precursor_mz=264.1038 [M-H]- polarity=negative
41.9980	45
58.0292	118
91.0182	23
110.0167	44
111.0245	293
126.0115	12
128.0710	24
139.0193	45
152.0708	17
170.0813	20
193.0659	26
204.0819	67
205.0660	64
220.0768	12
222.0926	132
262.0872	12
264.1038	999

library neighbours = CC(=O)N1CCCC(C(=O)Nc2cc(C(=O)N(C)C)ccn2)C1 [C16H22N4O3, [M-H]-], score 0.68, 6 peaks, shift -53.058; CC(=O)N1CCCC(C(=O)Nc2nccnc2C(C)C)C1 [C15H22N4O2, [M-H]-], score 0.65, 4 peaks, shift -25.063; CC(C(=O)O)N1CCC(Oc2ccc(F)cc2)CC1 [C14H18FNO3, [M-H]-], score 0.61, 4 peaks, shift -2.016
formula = C14H16FNO3
groups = amide; ketone; phenol; benzene ring; piperidine; aryl fluoride
smiles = CC(=O)N1CCC(C(=O)c2cc(F)ccc2O)CC1
instrument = Orbitrap ID-X
collision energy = merged NCE 20/45/60
